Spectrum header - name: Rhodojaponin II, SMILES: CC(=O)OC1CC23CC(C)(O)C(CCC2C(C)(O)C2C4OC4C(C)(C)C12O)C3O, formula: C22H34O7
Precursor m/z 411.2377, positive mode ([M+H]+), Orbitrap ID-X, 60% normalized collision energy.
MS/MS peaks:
mz 43.0177 abund 0.431, mz 69.0696 abund 0.332, mz 105.0696 abund 0.280, mz 143.0851 abund 0.369
mz 155.0849 abund 0.317, mz 156.0930 abund 0.388, mz 157.1008 abund 0.325, mz 167.0853 abund 0.294
mz 168.0930 abund 0.370, mz 169.1011 abund 0.383, mz 181.1010 abund 0.836, mz 182.1086 abund 0.314
mz 183.1167 abund 0.584, mz 194.1087 abund 0.334, mz 195.1166 abund 0.948, mz 196.1243 abund 0.574
mz 208.1247 abund 0.271, mz 209.1325 abund 1.000, mz 223.1481 abund 0.598, mz 251.1793 abund 0.781
